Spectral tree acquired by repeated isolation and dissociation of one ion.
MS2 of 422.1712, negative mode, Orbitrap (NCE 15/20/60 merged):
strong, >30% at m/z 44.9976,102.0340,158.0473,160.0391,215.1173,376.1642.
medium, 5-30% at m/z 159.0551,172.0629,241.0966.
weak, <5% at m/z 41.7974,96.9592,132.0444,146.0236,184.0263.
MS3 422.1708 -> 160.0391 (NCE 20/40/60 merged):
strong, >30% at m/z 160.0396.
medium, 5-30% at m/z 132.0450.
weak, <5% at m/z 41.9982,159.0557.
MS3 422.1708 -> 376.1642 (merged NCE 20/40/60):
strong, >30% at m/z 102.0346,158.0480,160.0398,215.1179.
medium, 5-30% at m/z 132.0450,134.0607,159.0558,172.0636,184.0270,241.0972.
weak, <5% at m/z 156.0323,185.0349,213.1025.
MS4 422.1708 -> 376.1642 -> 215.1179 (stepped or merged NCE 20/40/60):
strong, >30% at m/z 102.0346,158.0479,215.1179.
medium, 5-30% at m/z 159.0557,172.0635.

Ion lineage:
C23H24N3O5- -(C14H18N2O3)-> C9H6NO2-
C23H24N3O5- -(CH2O2)-> C22H22N3O3- -(C9H7NO2)-> C13H15N2O-
Q: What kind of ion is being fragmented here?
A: [M+HCOO]-
Q: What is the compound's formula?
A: C22H23N3O3
Q: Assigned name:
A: EiM08-38448
Q: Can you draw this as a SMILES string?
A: c12ccccc1c(=O)n(CC(C)C)nc2CC(=O)NCC(=O)c1ccccc1
